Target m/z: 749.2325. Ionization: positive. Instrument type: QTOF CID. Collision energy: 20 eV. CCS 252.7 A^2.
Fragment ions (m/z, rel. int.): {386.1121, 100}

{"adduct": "[2M+Na]+", "formula": "C20H17N3O4", "precursor_ion": "C40H34N6NaO8+", "fragments": "386.1121 C20H17N3NaO4+"}
